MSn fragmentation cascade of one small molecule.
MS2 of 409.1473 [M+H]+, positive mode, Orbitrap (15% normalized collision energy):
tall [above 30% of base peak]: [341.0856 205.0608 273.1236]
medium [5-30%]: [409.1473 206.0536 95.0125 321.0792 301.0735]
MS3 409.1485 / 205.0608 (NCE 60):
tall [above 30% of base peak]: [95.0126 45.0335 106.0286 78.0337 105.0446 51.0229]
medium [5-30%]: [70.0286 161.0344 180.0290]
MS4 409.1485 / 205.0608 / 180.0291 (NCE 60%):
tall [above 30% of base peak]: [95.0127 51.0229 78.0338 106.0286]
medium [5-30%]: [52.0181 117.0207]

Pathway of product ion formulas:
C19H20F3N4O3+, minus C9H11F3N2 gives C10H9N2O3+
1. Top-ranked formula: C19H19F3N4O3
2. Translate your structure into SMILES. O=C(c1cc(-c2ccco2)on1)N(CCn1ccc(C(F)(F)F)n1)C1CCCC1
